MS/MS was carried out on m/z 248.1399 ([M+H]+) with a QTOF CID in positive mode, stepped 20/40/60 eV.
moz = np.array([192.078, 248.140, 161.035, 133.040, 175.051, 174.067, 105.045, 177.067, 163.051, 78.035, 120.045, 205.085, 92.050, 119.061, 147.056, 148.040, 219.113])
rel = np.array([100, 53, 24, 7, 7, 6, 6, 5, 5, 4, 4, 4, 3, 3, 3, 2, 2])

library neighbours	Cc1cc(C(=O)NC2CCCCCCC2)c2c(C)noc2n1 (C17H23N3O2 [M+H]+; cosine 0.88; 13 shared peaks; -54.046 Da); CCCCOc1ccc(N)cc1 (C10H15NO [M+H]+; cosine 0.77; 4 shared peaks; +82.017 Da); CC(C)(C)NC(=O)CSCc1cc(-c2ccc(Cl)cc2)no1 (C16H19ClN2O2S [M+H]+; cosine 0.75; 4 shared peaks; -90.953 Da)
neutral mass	247.1321
formula	C13H17N3O2
precursor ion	C13H18N3O2+
groups	amide, pyridine
smiles	Cc1cc(C(=O)NCC(C)C)c2c(C)noc2n1
